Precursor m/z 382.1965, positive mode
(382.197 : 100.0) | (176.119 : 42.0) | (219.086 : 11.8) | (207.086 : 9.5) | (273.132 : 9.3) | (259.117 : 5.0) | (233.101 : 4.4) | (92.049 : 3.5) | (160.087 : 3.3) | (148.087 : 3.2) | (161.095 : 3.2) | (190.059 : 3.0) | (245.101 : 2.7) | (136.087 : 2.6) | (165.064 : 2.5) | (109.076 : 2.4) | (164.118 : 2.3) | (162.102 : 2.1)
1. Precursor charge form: [M+H]+
2. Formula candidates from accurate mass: C27H24FN (-0.1 ppm), C17H22F3N7 (+0.9 ppm), C9H26F3N9O2S (+2.6 ppm), C20H29FNO3P (+6.1 ppm); 63 CHNOPSFCl formulas within 10 ppm
3. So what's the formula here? C17H22F3N7
4. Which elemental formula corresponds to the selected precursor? C17H23F3N7+
5. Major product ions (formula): 219.086 C8H10F3N4+, 207.086 C7H10F3N4+, 176.119 C10H14N3+
6. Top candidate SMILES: CN(C)c1cc(C(F)(F)F)nc(N2CCCC(c3n[nH]c(C4CC4)n3)C2)n1
7. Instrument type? Bruker timsTOF Pro 2
8. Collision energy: 20/40/60 eV combined
9. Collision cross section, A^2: 184.7
